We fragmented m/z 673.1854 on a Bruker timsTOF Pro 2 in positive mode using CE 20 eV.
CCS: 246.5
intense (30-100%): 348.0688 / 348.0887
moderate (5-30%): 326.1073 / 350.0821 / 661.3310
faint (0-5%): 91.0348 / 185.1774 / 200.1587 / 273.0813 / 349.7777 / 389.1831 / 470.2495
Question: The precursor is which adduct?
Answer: [2M+Na]+
Question: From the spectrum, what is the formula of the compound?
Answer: C15H19NO5S
Question: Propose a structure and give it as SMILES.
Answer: COc1ccc(S(=O)(=O)N2CC=C(C)CC2)c(CC(=O)O)c1
